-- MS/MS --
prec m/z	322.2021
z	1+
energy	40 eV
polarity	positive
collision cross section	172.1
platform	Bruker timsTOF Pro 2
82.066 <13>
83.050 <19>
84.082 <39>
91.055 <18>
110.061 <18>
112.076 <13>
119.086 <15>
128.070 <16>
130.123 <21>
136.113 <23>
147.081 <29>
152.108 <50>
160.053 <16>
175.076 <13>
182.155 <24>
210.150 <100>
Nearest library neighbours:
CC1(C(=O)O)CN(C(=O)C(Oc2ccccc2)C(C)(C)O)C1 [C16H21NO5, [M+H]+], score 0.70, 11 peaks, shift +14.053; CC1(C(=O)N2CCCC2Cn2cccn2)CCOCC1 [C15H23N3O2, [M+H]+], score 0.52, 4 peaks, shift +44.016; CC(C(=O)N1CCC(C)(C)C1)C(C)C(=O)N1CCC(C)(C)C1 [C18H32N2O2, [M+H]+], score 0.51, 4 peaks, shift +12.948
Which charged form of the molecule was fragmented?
[M+H]+
Give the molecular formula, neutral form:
C18H27NO4
Q: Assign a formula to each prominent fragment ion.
210.150 C12H20NO2+, 182.155 C11H20NO+, 152.108 C9H14NO+, 147.081 C10H11O+, 136.113 C9H14N+, 130.123 C7H16NO+, 84.082 C5H10N+, 83.050 C5H7O+
Deduced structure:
CCOCC1CCN(C(=O)C(Oc2ccccc2)C(C)(C)O)C1
Compound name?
1-[3-(ethoxymethyl)pyrrolidin-1-yl]-3-hydroxy-3-methyl-2-phenoxybutan-1-one
